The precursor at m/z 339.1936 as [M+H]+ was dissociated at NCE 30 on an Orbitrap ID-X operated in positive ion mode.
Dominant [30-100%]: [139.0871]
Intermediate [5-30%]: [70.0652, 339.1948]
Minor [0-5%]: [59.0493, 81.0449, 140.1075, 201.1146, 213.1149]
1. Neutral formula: C18H22N6O
2. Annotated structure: COCCn1cc(CNc2nc(-c3cccnc3)nc(C)c2C)cn1
